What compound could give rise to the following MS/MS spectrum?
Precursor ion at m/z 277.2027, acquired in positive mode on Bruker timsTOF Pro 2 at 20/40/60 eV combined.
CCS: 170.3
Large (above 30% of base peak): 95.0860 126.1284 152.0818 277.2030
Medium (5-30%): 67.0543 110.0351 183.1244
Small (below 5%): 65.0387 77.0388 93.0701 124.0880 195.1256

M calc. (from [M+H-H2O]+): 277.2027 + 17.0033 = 294.2060 Da
Formula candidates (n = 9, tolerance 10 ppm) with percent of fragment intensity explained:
C15H26N4O2 +1.4 ppm, 100%
C12H27FN4O3 -2.5 ppm, 64%
C13H31N2O3P -4.2 ppm, 69%
C8H23FN10O +6.6 ppm, 88%
No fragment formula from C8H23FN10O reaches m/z 195.1256, yet C15H26N4O2 explains it as C9H15N4O+.
C15H26N4O2 is favoured by the fragmentation data (+1.4 ppm; RDBE 5).
Fragment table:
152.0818 C7H10N3O+, loss of C8H15N
126.1284 C8H16N+, loss of C7H9N3O
110.0351 C4H4N3O+, loss of C11H21N
95.0860 C7H11+, loss of C8H14N4O
67.0543 C5H7+, loss of C10H18N4O
Putative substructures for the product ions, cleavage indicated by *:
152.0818 *C(=O)Nc1cnn(CCC)c1
126.1284 *C1CCCCC1CN(*)C
110.0351 *C(=O)Nc1cnn(*)c1
95.0860 *CC1CCCCC1*
This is 1-[(2-hydroxycyclohexyl)methyl]-1-methyl-3-(1-propyl-1H-pyrazol-4-yl)urea (C15H26N4O2): CCCn1cc(NC(=O)N(C)CC2CCCCC2O)cn1
